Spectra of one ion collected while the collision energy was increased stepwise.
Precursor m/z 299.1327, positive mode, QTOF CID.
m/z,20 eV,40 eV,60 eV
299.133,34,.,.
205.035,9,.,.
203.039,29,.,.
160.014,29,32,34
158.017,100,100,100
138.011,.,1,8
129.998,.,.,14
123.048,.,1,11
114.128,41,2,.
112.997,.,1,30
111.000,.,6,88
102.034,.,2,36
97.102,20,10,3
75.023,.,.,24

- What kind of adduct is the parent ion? [M+H]+
- Molecular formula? C15H20ClFN2O
- Deduced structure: CC1CCCCC1NC(=O)CNc1ccc(Cl)cc1F
- Assigned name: 2-[(4-chloro-2-fluorophenyl)amino]-N-(2-methylcyclohexyl)acetamide
